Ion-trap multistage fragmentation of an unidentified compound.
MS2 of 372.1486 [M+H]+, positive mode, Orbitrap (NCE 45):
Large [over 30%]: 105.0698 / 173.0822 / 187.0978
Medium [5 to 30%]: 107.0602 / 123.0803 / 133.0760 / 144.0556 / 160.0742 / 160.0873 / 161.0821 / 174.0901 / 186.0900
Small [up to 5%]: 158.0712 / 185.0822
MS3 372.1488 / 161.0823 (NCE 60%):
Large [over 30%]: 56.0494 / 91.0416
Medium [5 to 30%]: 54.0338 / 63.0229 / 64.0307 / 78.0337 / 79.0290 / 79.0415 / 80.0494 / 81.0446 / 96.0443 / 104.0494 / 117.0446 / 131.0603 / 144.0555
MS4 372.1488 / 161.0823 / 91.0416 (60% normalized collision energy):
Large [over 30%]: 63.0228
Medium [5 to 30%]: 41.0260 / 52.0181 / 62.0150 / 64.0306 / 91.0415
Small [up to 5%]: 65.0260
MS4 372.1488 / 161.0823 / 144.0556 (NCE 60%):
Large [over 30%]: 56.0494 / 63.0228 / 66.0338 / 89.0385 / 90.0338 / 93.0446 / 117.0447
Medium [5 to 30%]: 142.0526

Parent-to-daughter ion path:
C18H22N5O2S+, minus C10H13NO2S gives C8H9N4+, minus H3N gives C8H6N3+
Formula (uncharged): C18H21N5O2S. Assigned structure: Cc1ccc(C)c(S(=O)(=O)NCCNc2ccc(-n3cccc3)nn2)c1. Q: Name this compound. N-(2-((6-(1H-pyrrol-1-yl)pyridazin-3-yl)amino)ethyl)-2,5-dimethylbenzenesulfonamide.
